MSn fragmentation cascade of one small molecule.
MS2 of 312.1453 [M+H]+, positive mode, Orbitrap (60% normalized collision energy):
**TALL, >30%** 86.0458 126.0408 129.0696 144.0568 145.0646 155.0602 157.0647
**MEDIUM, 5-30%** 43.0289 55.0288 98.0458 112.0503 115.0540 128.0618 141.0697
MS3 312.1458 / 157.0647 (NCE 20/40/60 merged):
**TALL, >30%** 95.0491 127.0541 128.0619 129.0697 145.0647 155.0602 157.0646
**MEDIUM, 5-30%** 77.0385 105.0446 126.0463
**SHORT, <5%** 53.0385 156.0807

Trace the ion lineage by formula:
C16H18N5O2+, minus C5H9N5O gives C11H9O+
1. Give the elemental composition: C16H17N5O2
2. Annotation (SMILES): CCCn1nnc(NC(=O)COc2ccc3ccccc3c2)n1
